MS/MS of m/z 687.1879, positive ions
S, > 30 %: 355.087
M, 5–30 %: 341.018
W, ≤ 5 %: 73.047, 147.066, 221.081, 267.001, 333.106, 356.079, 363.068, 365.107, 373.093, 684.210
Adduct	[2M+Na]+
Formula	C14H15F3N2O4
Smiles	FC(F)(F)Oc1ccc(CC(=O)N2CCOC(C(N)=O)C2)cc1
Name	4-{2-[4-(trifluoromethoxy)phenyl]acetyl}morpholine-2-carboxamide
Instrument	Bruker timsTOF Pro 2
Collision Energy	20/40/60 eV combined
Ccs	241.3
